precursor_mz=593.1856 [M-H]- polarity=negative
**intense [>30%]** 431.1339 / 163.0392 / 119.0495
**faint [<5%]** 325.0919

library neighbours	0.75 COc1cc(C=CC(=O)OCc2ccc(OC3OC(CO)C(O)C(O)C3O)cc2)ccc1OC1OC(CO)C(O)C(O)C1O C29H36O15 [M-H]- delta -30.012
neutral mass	594.1949
formula	C28H34O14
neutral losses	C6H10O5 (an anhydrohexose) to 431.1339
diagnostic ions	163.0392 = coumarate
smiles	O=C(C=Cc1ccc(OC2OC(CO)C(O)C(O)C2O)cc1)OCc1ccc(OC2OC(CO)C(O)C(O)C2O)cc1
name	Shancigusin I
instrument	Orbitrap ID-X
collision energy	NCE 15/20/60 merged
